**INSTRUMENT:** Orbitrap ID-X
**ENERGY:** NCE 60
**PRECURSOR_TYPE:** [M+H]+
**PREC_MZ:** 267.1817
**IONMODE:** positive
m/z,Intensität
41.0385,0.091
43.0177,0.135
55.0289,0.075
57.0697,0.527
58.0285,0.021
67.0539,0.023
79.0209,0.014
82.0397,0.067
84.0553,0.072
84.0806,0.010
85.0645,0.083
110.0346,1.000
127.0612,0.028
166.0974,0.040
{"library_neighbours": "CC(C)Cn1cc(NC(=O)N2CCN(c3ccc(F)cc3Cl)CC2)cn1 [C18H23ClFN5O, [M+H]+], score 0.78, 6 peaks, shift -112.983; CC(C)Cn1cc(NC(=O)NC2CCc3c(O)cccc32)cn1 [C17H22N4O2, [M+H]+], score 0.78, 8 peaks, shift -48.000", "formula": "C13H22N4O2", "fragments": "110.0346 C4H4N3O+; 85.0645 C5H9O+; 84.0553 C3H6N3+; 82.0397 C3H4N3+; 57.0697 C4H9+; 55.0289 C2H3N2+; 43.0177 C2H3O+; 41.0385 C3H5+", "rdbe": "5", "groups": "urea, pyrazole", "smiles": "CC(C)Cn1cc(NC(=O)NC2(C)CCOC2)cn1"}
